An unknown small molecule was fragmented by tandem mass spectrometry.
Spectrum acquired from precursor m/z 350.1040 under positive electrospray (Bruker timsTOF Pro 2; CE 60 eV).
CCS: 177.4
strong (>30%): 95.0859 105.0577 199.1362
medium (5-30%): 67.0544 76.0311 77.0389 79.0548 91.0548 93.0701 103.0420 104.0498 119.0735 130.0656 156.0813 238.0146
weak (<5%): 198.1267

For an [M+H]+ ion, the uncharged species has mass 350.1040 - 1.0073 = 349.0967 Da.
formula_candidates=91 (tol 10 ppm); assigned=C15H18F3NO3S; error=+2.2 ppm; rdbe=6
Going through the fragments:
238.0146 C8H7F3NO2S+, loss of C7H12O
156.0813 C11H10N+, loss of C4H9F3O3S
119.0735 C8H9N+, loss of C7H10F3O3S
105.0577 C7H7N+, loss of C8H12F3O3S
104.0498 C7H6N+, loss of C8H13F3O3S
103.0420 C7H5N+, loss of C8H14F3O3S
95.0859 C7H11+, loss of C8H8F3NO3S
79.0548 C6H7+, loss of C9H12F3NO3S
67.0544 C5H7+, loss of C10H12F3NO3S
Here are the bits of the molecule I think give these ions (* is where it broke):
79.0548 *c1ccc(*)cc1
The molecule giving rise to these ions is O=S(=O)(c1ccc(N2CC3CCC(O)CC3C2)cc1)C(F)(F)F (C15H18F3NO3S).
